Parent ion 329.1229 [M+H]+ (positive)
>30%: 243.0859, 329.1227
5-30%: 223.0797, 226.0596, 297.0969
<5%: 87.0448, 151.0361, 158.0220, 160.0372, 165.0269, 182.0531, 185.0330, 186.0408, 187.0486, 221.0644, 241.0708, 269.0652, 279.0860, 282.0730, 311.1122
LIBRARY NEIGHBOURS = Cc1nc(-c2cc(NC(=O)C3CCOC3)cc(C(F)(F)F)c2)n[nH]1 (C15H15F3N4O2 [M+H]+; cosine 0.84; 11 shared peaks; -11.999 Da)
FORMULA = C14H15F3N4O2
PRECURSOR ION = C14H16F3N4O2+
GROUPS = amide, methoxy, benzene ring, trifluoromethyl
SMILES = C(COC)C(=O)Nc1cc(-c2n[nH]c(C)n2)cc(C(F)(F)F)c1
NAME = 3-methoxy-N-[3-(5-methyl-1H-1,2,4-triazol-3-yl)-5-(trifluoromethyl)phenyl]propanamide
INSTRUMENT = Bruker timsTOF Pro 2
COLLISION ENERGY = 20/40/60 eV combined
CCS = 178.6
